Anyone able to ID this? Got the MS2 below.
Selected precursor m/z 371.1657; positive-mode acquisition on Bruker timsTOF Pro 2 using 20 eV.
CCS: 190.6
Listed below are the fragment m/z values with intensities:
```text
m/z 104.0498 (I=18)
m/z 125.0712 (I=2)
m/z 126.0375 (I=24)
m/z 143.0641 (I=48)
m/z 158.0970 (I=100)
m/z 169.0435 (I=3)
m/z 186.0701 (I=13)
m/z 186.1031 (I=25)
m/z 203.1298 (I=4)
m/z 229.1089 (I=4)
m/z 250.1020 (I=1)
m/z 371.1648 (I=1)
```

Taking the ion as [M+H]+, the neutral mass is 371.1657 - 1.0073 = 370.1584 Da.
82 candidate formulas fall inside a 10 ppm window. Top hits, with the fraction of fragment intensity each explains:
C15H23FN6O2S -0.8 ppm, 100%
C18H28ClN2O2P +2.0 ppm, 100%
C16H27N4O2PS -2.2 ppm, 100%
C18H22N6OS +2.3 ppm, 100%
C16H24FN4O3P +3.8 ppm, 100%
Rather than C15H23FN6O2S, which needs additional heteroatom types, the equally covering C18H22N6OS is selected (+2.3 ppm, RDBE 11).
Proposed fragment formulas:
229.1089 C12H13N4O+, loss of C6H10N2S
203.1298 C11H15N4+, loss of C7H8N2OS
186.1031 C11H12N3+, loss of C7H11N3OS
186.0701 C7H12N3OS+, loss of C11H11N3
169.0435 C7H9N2OS+, loss of C11H14N4
143.0641 C6H11N2S+, loss of C12H12N4O
126.0375 C6H8NS+, loss of C12H15N5O
Substructures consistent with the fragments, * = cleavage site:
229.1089 *C(=O)NC(C)(C)c1cn(-c2ccccc2)nn1
203.1298 *NC(C)(C)c1cn(-c2ccccc2)nn1
186.1031 *C(C)(C)c1cn(-c2ccccc2)nn1
186.0701 *NC(=O)NC(CC)c1nccs1
With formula C18H22N6OS, the structure that explains the spectrum is CCC(NC(=O)NC(C)(C)c1cn(-c2ccccc2)nn1)c1nccs1.
